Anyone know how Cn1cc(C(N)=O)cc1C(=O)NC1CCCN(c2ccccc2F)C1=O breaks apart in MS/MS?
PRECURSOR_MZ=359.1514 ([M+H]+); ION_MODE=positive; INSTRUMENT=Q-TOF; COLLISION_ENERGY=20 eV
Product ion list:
Ion m/z;relative abundance;annotation
82.0661;13;C5H8N+
108.0451;4;
125.0715;100;C6H9N2O+
151.0509;82;
164.0878;6;C10H11FN+
235.0884;32;C12H12FN2O2+
341.1412;10;C18H18FN4O2+
342.1254;54;C18H17FN3O3+
359.1520;22;C18H20FN4O3+
CCS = 188.3
